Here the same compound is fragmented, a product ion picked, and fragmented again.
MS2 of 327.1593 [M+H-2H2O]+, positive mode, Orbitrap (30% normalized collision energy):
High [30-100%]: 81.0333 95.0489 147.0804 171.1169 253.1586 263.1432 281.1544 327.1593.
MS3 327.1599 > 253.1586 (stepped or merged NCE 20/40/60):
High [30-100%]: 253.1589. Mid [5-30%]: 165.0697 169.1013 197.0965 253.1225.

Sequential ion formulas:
C20H23O4+ -(C2H2O3)-> C18H21O+
Formula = C20H26O6
Class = Prenol lipids / Terpene lactones
Np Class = Terpenoids > Diterpenoids
Smiles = CC1CC(O)C2(CO)C(CO)=CCCC2C12CC(c1ccoc1)OC2=O
Main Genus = Teucrium
